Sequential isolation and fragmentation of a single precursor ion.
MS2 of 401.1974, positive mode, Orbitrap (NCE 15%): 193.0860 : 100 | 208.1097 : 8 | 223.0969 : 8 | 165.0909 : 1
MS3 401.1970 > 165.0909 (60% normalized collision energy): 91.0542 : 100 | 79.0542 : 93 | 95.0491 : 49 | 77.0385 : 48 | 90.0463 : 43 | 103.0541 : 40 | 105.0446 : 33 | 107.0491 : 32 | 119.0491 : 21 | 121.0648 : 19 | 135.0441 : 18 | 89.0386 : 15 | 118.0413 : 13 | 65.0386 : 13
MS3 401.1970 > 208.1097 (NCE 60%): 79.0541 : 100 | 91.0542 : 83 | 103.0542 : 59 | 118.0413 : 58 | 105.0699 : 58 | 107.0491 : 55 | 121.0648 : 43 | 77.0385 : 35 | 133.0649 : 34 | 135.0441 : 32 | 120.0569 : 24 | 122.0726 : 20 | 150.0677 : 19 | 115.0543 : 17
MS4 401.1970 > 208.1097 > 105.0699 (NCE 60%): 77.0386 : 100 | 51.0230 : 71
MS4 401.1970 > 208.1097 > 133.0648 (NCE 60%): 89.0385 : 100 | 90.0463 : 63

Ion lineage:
C23H29O6+ -(C13H16O4)-> C10H13O2+
C23H29O6+ -(C11H13O3)-> C12H16O3+ -(C4H7O3)-> C8H9+
C23H29O6+ -(C11H13O3)-> C12H16O3+ -(C3H7O2)-> C9H9O+
Q: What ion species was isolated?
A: [M+H-H2O]+
Q: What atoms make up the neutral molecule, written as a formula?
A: C23H30O7
Q: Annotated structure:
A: C=CCc1cc(OC)c(OC(C)C(O)c2cc(OC)c(OC)c(OC)c2)c(OC)c1
Q: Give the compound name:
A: 2-(4-Allyl-2,6-dimethoxyphenoxy)-1-(3,4,5-trimethoxyphenyl)-1-propanol
